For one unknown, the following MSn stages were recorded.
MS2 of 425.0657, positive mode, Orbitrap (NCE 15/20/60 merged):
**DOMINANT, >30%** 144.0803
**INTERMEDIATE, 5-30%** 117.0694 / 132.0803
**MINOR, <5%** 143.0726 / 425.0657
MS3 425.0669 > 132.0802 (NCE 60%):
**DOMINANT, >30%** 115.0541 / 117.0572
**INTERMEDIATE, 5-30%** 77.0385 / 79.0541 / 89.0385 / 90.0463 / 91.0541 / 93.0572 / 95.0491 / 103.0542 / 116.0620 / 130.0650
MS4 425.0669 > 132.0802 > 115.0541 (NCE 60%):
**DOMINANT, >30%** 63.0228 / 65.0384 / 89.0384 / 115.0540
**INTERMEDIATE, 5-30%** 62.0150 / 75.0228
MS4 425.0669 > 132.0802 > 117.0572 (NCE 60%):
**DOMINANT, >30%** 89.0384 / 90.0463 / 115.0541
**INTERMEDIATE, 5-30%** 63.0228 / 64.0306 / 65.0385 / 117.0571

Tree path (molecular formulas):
C18H21N2O4S3+ -(C9H11NO4S3)-> C9H10N+ -(H3N)-> C9H7+
C18H21N2O4S3+ -(C9H11NO4S3)-> C9H10N+ -(CH3)-> C8H7N+
Question: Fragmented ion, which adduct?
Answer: [M+H]+
Question: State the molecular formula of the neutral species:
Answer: C18H20N2O4S3
Question: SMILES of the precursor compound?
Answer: O=S1(=O)CC(NCCc2c[nH]c3ccccc23)C(S(=O)(=O)c2cccs2)C1
